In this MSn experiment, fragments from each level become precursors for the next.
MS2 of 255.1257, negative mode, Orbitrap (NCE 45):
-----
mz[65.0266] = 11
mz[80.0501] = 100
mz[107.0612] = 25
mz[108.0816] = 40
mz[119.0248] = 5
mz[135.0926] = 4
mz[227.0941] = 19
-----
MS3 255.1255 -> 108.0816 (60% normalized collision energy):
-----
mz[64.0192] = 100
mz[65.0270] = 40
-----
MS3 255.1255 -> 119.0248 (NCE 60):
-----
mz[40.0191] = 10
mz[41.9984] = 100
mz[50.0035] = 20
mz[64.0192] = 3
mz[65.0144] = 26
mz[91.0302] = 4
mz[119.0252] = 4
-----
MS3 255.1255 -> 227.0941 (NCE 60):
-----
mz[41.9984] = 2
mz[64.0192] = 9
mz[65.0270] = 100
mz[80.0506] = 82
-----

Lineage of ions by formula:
C14H15N4O- -(C8H12N2)-> C6H3N2O-
C14H15N4O- -(C2H4)-> C12H11N4O-
ADDUCT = [M-H]-
FORMULA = C14H16N4O
SMILES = Cn1ncc(C2CCC2)c1C(=O)Nc1ccncc1
